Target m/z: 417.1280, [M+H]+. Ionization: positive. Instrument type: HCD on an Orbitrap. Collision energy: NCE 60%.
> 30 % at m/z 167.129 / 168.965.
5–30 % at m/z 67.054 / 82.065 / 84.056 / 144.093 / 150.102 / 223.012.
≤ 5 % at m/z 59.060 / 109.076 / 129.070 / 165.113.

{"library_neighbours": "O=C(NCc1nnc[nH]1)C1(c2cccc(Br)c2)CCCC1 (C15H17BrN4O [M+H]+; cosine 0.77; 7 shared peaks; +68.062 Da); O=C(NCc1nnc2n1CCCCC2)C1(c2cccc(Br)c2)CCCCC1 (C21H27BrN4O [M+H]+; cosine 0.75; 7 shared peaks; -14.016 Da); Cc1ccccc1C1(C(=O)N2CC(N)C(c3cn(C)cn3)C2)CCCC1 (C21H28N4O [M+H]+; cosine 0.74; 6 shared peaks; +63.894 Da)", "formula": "C20H25BrN4O", "fragments": "168.965 C7H6Br+; 167.129 C8H15N4+; 144.093 C11H12+; 82.065 C5H8N+; 67.054 C5H7+", "rdbe": "10", "groups": "amide; benzene ring; piperidine; aryl bromide", "smiles": "Cn1cnnc1C1CCN(C(=O)C2(c3cccc(Br)c3)CCCC2)CC1"}
